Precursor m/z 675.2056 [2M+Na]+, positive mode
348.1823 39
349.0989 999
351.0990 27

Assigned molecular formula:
C18H18N2O2S
MS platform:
Bruker timsTOF Pro 2
Energy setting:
stepped 20/40 eV
CCS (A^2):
246.3
